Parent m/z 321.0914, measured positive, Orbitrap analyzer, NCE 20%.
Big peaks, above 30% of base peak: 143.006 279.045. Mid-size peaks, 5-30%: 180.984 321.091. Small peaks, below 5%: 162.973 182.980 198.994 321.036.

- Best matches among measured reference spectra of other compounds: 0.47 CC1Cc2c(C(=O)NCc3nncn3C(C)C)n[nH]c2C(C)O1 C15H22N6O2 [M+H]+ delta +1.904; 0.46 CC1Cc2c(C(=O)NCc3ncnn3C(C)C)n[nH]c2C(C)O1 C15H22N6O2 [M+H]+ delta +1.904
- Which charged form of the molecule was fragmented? [M+H]+
- Best-fit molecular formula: C15H14ClFN4O
- Assign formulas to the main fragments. 279.045 C12H9ClFN4O+; 143.006 C7H5ClF+
- What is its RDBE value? 10
- Substructures: benzene ring, pyrazole, pyrimidine, aryl fluoride, aryl chloride
- Connectivity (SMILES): c1nc2c(cnn2C(C)C)c(=O)n1Cc1cccc(Cl)c1F
